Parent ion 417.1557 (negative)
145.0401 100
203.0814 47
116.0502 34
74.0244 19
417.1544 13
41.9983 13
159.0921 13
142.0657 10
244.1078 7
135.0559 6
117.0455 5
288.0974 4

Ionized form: [M-H]-. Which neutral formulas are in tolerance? C22H26O8 (+0.5 ppm), C24H23FN4S (+0.6 ppm), C14H21F3N10S (+1.5 ppm), C23H22N4O4 (-2.7 ppm), C14H24FN8O4P (-3.0 ppm); 81 CHNOPSFCl formulas within 5 ppm. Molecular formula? C23H22N4O4. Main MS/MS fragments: 244.1078 C13H14N3O2-, 203.0814 C11H11N2O2-, 159.0921 C10H11N2-, 145.0401 C8H5N2O-, 142.0657 C10H8N-, 116.0502 C8H6N-, 74.0244 C2H4NO2-, 41.9983 CNO-. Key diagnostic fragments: 74.0244 = glycinate, 41.9983 = cyanate. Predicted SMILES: O=C(CCCn1cnc2ccccc2c1=O)NC(Cc1c[nH]c2ccccc12)C(=O)O. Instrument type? Orbitrap ID-X, MSn scans merged into one pseudo-MS2. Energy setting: stepped or merged NCE 20/30/40/60.
